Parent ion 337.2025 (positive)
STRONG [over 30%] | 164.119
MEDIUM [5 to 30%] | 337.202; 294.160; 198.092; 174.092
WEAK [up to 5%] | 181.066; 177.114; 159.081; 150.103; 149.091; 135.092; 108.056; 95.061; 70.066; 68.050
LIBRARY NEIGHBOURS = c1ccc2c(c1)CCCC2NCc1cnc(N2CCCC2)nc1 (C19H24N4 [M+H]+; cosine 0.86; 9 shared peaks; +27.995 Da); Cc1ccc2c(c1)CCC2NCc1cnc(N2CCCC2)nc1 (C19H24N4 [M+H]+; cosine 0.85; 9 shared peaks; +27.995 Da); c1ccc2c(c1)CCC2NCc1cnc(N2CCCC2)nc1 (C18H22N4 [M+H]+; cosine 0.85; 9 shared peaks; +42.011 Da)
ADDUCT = [M+H]+
FORMULA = C20H24N4O
FRAGMENTS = 294.160 C18H20N3O+; 174.092 C11H12NO+; 164.119 C9H14N3+; 150.103 C8H12N3+; 108.056 C5H6N3+
DIAGNOSTIC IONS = 70.066 = pyrrolinium (proline/pyrrolidine immonium)
GROUPS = secondary amine; benzene ring; pyrrolidine; furan; pyrimidine
NAME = [1-(3-methyl-1-benzofuran-2-yl)ethyl]({[2-(pyrrolidin-1-yl)pyrimidin-5-yl]methyl})amine
SMILES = N(Cc1cnc(N2CCCC2)nc1)C(C)c1oc2ccccc2c1C
INSTRUMENT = Bruker timsTOF Pro 2
COLLISION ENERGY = stepped 20/40/60 eV
CCS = 172.1
